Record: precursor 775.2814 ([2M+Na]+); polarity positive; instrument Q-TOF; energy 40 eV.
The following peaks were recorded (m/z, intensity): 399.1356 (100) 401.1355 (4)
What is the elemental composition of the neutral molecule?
C19H24N2O4S
